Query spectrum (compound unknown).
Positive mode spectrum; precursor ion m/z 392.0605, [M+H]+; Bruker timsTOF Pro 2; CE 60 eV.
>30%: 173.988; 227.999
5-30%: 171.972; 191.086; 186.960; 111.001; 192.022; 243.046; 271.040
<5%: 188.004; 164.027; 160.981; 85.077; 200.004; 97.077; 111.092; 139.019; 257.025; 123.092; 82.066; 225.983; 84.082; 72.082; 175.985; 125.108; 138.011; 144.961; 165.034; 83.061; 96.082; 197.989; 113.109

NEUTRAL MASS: 391.0524
PRECURSOR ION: C15H20Cl2N3O3S+
FRAGMENTS: 243.046 C11H13Cl2N2+, 192.022 C10H7ClNO+, 111.001 C4H3N2S+
FORMULA: C15H19Cl2N3O3S
RDBE: 7
GROUPS: lactam, tertiary amine, sulfonamide, benzene ring, piperazine, aryl chloride
SMILES: CS(=O)(=O)N1CCN(C2CCN(c3ccc(Cl)cc3Cl)C2=O)CC1
NAME: 1-(2,4-dichlorophenyl)-3-(4-methanesulfonylpiperazin-1-yl)pyrrolidin-2-one
